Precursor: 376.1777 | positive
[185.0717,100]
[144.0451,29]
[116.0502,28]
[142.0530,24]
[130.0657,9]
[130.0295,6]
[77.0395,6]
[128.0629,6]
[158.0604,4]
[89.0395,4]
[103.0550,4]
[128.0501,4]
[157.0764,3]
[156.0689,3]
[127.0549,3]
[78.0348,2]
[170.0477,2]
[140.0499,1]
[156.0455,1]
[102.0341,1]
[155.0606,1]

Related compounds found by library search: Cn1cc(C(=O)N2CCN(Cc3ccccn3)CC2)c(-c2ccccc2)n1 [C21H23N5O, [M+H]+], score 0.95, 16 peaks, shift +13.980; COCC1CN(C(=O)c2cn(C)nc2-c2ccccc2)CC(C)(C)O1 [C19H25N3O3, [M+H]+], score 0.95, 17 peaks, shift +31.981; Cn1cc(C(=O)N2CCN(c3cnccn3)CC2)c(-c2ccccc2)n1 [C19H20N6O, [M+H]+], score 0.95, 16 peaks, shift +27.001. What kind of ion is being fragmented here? [M+H]+. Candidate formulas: C21H21N5O2 (+2.4 ppm), C17H27ClFN3O3 (-5.5 ppm), C16H21F4N5O (+5.9 ppm), C14H30FNO7S (-6.1 ppm), C16H19F2N9 (-7.3 ppm); 72 CHNOPSFCl formulas within 10 ppm. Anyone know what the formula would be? C21H21N5O2. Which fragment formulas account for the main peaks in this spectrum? 185.0717 C11H9N2O+; 144.0451 C9H6NO+; 142.0530 C9H6N2+. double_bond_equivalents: 14. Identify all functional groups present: amide; benzene ring; pyridine; piperazine; pyrazole. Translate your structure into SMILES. C(=O)(c1ccccn1)N1CCN(C(=O)c2cn(C)nc2-c2ccccc2)CC1. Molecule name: 1-(1-methyl-3-phenyl-1H-pyrazole-4-carbonyl)-4-(pyridine-2-carbonyl)piperazine. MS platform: Bruker timsTOF Pro 2. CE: 60 eV. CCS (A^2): 181.8.
